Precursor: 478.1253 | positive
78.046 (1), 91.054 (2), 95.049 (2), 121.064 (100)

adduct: [M+H]+
formula: C25H23N3O3S2
precursor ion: C25H24N3O3S2+
fragments: 121.064 C8H9O+
groups: amide, methoxy, thioether, benzene ring, thiophene, pyrimidine
smiles: COc1ccc(Cn2c(SCC(=O)N3CCCc4ccccc43)nc3ccsc3c2=O)cc1
instrument: Orbitrap ID-X
collision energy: 60% (normalized)
